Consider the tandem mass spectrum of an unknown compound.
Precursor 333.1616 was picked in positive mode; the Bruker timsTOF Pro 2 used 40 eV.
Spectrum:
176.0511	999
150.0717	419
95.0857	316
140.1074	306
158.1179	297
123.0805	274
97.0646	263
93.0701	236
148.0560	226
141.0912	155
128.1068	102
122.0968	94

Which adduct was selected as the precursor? [M+H]+
Proposed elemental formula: C18H21FN2O3
Report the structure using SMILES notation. Cc1ccc(F)c2[nH]c(C(=O)NC3CCOC34CCOCC4)cc12
